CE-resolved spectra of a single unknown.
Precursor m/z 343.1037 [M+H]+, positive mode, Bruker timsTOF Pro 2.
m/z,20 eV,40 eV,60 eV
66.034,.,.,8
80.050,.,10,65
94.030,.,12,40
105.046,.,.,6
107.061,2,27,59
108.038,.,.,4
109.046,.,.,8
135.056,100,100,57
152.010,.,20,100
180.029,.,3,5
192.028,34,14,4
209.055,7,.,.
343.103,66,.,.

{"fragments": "192.028 C10H7FNS+; 135.056 C7H7N2O+", "formula": "C17H15FN4OS", "smiles": "Cc1ncc(C(=O)NCc2nc(-c3ccccc3F)cs2)c(C)n1"}
